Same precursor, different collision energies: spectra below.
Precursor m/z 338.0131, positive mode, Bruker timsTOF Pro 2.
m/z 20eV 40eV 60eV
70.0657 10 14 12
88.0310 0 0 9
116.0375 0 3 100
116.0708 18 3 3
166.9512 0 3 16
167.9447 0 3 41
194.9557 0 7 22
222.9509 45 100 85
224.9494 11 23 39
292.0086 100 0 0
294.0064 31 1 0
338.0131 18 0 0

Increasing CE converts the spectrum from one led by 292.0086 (C12H11BrN3O+) to one led by 116.0375 (C7H4N2+).
adduct	[M+H]+
fragments	292.0086 C12H11BrN3O+; 222.9509 C8H4BrN2O+; 194.9557 C7H4BrN2+; 116.0708 C5H10NO2+; 116.0375 C7H4N2+; 70.0657 C4H8N+
formula	C13H12BrN3O3
smiles	O=C(O)C1CCCN1C(=O)c1n[nH]c2ccc(Br)cc12
